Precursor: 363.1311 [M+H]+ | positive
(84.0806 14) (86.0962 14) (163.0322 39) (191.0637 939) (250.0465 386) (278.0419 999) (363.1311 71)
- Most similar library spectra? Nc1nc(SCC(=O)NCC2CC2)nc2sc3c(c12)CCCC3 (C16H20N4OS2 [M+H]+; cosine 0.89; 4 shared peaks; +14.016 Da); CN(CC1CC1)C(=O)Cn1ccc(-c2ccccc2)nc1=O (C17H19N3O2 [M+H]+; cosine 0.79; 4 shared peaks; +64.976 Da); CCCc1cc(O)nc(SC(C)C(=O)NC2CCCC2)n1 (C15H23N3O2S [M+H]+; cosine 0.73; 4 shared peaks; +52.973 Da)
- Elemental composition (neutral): C17H22N4OS2
- What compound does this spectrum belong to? 2-[(4-amino-5,6,7,8-tetrahydro-[1]benzothiolo[2,3-d]pyrimidin-2-yl)sulfanyl]-1-piperidin-1-ylethanone
- What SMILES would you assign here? Nc1nc(SCC(=O)N2CCCCC2)nc2sc3c(c12)CCCC3
- Instrument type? Orbitrap ID-X
- Which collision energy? stepped or merged NCE 15/20/60
